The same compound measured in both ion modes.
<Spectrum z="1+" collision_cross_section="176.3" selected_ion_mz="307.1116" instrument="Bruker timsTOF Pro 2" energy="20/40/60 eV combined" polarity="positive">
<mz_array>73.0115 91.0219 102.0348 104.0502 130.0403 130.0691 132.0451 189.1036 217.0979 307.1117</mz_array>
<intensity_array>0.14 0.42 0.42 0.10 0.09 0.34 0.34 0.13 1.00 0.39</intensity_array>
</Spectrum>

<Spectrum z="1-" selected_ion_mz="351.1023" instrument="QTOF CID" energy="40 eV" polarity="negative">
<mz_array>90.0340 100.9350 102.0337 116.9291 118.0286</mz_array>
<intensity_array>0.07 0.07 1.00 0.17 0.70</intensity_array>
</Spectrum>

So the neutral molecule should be 306.1043 from 307.1116 as [M+H]+; 306.1041 from 351.1023 as [M+HCOO]-.
Question: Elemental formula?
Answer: C15H18N2O3S
Question: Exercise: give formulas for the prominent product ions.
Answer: from the [M+HCOO]- precursor, 118.0286 C7H4NO-; 102.0337 C7H4N-; 90.0340 C6H4N-
Question: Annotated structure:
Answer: CC1CN(C(=O)COc2ccc(C#N)cc2)CC(C)S1=O
